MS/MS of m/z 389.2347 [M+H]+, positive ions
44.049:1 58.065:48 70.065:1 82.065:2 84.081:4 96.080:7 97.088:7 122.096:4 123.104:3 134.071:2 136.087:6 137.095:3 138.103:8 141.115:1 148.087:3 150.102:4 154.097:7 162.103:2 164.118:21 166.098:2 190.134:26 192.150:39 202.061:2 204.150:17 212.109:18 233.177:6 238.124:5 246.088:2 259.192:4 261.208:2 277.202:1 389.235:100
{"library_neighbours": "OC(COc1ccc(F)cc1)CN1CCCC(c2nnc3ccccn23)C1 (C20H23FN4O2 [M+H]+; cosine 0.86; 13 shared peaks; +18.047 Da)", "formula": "C21H29FN4O2", "fragments": "192.150 C11H18N3+; 190.134 C11H16N3+; 58.065 C3H8N+", "rdbe": "9", "groups": "alcohol, tertiary amine, benzene ring, piperidine, aryl fluoride", "smiles": "OC(COc1ccccc1F)CN1CCCC(c2nnc3n2CCCCC3)C1", "instrument": "Orbitrap ID-X", "collision_energy": "stepped or merged NCE 20/45/60"}
